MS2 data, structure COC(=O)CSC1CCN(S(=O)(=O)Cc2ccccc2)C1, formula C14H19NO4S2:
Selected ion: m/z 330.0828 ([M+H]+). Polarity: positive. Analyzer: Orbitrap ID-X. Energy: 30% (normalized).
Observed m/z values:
68.049 (7, C4H6N+), 70.065 (20, C4H8N+), 91.054 (100, C7H7+), 100.021 (6, C4H6NS+), 120.080 (23), 174.058 (3, C7H12NO2S+), 266.121 (8)
